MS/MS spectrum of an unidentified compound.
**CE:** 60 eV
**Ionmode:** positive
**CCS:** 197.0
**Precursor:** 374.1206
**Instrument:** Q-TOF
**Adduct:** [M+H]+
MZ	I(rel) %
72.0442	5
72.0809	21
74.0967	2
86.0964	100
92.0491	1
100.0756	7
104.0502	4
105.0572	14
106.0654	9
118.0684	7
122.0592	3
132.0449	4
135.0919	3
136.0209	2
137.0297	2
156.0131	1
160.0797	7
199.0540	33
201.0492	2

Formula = C15H23N3O4S2
Name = N,N-diethyl-2-[({[4-(methylsulfamoyl)phenyl]carbamoyl}methyl)sulfanyl]acetamide
Smiles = CCN(CC)C(=O)CSCC(=O)Nc1ccc(S(=O)(=O)NC)cc1
